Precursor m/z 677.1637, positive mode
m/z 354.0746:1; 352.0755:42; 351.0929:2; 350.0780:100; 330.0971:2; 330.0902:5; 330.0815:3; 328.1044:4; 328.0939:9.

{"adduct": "[2M+Na]+", "formula": "C15H18ClNO5", "instrument": "Bruker timsTOF Pro 2", "collision_energy": "20 eV", "ccs": "238.1"}
